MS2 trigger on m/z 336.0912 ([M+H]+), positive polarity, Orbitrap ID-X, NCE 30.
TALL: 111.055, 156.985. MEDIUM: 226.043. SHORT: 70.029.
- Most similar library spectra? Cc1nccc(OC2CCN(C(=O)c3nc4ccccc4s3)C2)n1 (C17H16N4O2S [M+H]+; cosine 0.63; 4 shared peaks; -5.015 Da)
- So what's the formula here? C16H15ClFN3O2
- Any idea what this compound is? 4-{[1-(2-chloro-6-fluorobenzoyl)pyrrolidin-3-yl]oxy}-2-methylpyrimidine
- Translate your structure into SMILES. c1ccc(F)c(C(=O)N2CCC(Oc3ccnc(C)n3)C2)c1Cl
